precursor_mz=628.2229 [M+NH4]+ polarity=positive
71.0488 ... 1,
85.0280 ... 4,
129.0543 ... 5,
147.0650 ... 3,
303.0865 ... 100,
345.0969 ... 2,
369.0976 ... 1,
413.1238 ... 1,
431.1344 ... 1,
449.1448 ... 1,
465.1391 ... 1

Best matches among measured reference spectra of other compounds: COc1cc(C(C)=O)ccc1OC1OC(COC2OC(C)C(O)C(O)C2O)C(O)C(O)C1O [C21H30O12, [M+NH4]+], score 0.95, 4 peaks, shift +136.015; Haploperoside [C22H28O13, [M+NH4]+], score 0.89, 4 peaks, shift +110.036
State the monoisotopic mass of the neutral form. 610.1898
Which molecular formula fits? C28H34O15
Classification: Flavonoid glycosides
NP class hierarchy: Shikimates and Phenylpropanoids; Flavonoids; Flavanones
Please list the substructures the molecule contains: ketone; phenol; alcohol; methoxy; glycoside; benzene ring
Tentative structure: COc1ccc(C2CC(=O)c3c(O)cc(OC4OC(CO)C(O)C(O)C4OC4OC(C)C(O)C(O)C4O)cc3O2)cc1O
Can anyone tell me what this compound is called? Neohesperidin
Occurs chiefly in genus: Citrus
Which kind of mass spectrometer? Orbitrap ID-X
Energy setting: NCE 20
